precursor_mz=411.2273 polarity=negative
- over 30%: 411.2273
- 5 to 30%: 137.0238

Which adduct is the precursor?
[M-H]-
Which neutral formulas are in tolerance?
C23H35F2O2P (+0.7 ppm), C24H32N2O4 (-4.0 ppm), C19H38ClFN2O2S (+4.7 ppm); 34 CHNOPSFCl formulas within 5 ppm
Write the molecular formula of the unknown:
C24H32N2O4
Unsaturation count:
10
Best-matching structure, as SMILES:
O=C(NC1CCC(Oc2ccc(C(=O)O)cc2)CC1)NC12CC3CC(CC(C3)C1)C2
Title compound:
trans-AUCB
MS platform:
Orbitrap ID-X
CE:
20% (normalized)
